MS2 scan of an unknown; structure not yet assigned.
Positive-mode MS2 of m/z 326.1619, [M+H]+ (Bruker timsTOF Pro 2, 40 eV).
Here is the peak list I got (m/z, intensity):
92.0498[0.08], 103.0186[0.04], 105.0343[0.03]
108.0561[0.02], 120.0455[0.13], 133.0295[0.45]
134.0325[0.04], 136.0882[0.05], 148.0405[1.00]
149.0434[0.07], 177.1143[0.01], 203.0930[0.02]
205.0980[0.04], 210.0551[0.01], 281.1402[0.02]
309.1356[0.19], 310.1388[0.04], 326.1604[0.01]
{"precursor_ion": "C17H20N5O2+", "diagnostic_ions": "105.0343 = benzoyl", "formula": "C17H19N5O2", "smiles": "NC(=O)c1cccc(C(=O)N2CCCN(c3cccnn3)CC2)c1"}
